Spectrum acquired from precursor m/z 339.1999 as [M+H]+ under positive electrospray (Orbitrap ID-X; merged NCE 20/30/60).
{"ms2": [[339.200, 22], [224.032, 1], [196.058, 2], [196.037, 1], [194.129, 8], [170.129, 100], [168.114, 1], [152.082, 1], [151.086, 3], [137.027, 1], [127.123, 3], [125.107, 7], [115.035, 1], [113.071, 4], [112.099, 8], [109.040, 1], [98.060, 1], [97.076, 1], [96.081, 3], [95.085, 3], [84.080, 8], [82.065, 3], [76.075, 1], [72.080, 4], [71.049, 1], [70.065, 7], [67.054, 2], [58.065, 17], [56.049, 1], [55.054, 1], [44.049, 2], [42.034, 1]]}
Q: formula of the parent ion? C14H26F3N4O2+. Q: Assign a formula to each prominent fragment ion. 194.129 C10H16N3O+; 170.129 C8H16N3O+; 58.065 C3H8N+. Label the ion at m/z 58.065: C3H8N+. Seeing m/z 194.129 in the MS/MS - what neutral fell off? C4H10F3NO. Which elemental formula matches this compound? C14H25F3N4O2. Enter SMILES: CN1CCN(C)C(CNC(=O)N2CCC(O)(C(F)(F)F)CC2)C1.
